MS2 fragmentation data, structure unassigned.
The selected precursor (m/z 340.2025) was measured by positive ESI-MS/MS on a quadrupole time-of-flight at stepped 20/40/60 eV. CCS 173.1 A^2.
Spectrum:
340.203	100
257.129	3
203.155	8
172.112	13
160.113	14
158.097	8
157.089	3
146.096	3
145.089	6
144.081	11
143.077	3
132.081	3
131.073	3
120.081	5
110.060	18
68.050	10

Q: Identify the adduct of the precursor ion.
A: [M+H]+
Q: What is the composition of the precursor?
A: C20H26N3O2+
Q: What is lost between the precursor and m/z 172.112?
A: C8H12N2O2
Q: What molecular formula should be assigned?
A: C20H25N3O2
Q: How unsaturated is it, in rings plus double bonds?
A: 10
Q: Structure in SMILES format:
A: Cc1ccc2c(c1)C1CN(C)CCC1N2C(=O)Cc1c(C)noc1C
